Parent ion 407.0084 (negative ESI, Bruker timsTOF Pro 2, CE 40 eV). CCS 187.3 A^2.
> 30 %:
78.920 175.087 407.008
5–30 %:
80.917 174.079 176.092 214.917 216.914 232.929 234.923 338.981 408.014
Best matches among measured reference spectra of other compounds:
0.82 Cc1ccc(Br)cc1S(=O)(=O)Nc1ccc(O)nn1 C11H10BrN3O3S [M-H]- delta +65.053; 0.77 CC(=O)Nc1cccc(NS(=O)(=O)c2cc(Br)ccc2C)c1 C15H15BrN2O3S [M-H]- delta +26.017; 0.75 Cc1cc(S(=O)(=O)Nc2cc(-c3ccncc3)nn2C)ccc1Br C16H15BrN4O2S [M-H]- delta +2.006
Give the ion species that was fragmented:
[M-H]-
What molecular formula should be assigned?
C17H17BrN2O3S
Which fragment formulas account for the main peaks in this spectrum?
232.929 C7H6BrO2S-; 175.087 C10H11N2O-; 78.920 Br-
Which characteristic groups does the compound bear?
amide, aniline nitrogen, sulfonamide, benzene ring, aryl bromide
SMILES:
Cc1ccc(Br)cc1S(=O)(=O)Nc1ccc(NC(=O)C2CC2)cc1
